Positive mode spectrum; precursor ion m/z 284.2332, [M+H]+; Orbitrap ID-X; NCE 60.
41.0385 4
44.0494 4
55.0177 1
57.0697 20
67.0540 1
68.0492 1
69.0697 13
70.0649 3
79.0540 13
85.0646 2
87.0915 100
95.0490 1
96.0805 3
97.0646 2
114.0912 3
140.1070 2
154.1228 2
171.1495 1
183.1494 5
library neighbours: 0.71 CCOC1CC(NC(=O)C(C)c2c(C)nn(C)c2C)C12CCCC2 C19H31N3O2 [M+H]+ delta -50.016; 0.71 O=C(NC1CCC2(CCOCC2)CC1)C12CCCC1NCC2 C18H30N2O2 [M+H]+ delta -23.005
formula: C15H29N3O2
fragments: 183.1494 C10H19N2O+, 114.0912 C6H12NO+, 87.0915 C4H11N2+, 79.0540 C6H7+, 69.0697 C5H9+, 57.0697 C4H9+, 44.0494 C2H6N+, 41.0385 C3H5+
smiles: CC(C)CC(=O)N1CCN(C(=O)CCCCCN)CC1
